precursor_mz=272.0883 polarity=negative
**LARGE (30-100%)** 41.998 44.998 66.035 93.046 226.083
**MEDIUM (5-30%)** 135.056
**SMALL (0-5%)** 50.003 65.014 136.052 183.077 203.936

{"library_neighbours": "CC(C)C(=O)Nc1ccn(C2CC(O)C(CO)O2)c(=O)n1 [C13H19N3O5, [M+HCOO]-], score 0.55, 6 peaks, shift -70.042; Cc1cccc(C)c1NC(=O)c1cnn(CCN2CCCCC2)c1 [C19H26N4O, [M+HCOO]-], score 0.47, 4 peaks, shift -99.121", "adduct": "[M+HCOO]-", "formula": "C9H13N3O4", "precursor_ion": "C10H14N3O6-", "fragments": "226.083 C9H12N3O4-, 183.077 C8H11N2O3-, 136.052 C6H6N3O-, 135.056 C7H7N2O-, 93.046 C5H5N2-, 41.998 CNO-", "diagnostic_ions": "41.998 = cyanate", "smiles": "Nc1ccn(C2CC(O)C(CO)O2)c(=O)n1", "instrument": "Orbitrap ID-X, MSn scans merged into one pseudo-MS2", "collision_energy": "merged NCE 15/20/40/60"}
